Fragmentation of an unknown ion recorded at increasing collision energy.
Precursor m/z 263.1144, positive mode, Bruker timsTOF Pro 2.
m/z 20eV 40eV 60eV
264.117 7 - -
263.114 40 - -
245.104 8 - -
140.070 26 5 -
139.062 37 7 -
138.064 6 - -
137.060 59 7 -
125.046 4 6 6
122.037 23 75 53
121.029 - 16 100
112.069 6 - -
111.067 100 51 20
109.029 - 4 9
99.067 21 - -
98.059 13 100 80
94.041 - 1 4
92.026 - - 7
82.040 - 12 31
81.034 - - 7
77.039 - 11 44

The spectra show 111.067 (C4H7N4+) as the strongest signal at low energy, with 121.029 (C7H5O2+) taking its place at high energy.
ADDUCT	[M+H]+
FORMULA	C12H14N4O3
SMILES	COc1ccccc1OCC(=O)Nc1n[nH]c(C)n1
